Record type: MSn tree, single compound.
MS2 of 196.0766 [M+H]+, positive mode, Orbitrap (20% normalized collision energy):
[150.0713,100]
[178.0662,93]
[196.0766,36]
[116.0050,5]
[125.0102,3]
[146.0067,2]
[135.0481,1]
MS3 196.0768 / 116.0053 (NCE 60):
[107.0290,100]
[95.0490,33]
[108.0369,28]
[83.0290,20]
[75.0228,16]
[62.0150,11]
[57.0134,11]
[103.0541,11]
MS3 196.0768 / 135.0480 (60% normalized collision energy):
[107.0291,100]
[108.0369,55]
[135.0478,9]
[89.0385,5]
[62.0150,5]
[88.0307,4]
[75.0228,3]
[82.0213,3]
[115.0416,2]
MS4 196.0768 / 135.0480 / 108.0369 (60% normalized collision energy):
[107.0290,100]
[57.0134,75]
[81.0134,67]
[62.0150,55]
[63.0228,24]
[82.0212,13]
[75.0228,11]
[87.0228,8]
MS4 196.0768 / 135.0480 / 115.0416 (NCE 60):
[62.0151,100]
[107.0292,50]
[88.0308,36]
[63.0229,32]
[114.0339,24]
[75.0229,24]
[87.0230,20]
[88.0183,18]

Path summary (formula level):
C10H11FNO2+, minus C2H10NO2 gives C8HF+
C10H11FNO2+, minus C2H5O2 gives C8H6FN+, minus CHN gives C7H5F+
C10H11FNO2+, minus C2H5O2 gives C8H6FN+, minus FH gives C8H5N+
Question: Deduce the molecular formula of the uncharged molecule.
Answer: C10H10FNO2
Question: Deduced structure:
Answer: O=C(O)C1CNc2ccc(F)cc2C1
